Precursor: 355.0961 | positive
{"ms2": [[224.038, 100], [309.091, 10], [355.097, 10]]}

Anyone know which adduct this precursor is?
[M+H]+
Formulas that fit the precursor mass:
C15H18N2O6S (+0.8 ppm), C10H12FN10O2P (+6.2 ppm), C10H22Cl2F2N4OS (+8.1 ppm), C10H16ClFN6O5 (+9.5 ppm); 124 CHNOPSFCl formulas within 10 ppm
Formula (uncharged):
C15H18N2O6S
Exercise: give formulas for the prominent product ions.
309.091 C14H17N2O4S+; 224.038 C10H10NO3S+
Neutral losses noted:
CH2O2 (formic acid (or H2O + CO)) to 309.091
Output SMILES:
O=C(O)C1COCCN1C(=O)c1cccc(N2CCCS2(=O)=O)c1
Which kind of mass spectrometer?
Bruker timsTOF Pro 2
Collision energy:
20 eV
Collision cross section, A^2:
184.4
